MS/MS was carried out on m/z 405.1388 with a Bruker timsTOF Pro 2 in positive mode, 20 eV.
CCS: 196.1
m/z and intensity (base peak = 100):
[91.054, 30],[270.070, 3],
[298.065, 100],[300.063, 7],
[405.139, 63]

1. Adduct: [M+H]+
2. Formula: C22H20N4O2S
3. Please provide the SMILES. CN(C(=O)CSc1nnc(-c2ccco2)n1Cc1ccccc1)c1ccccc1
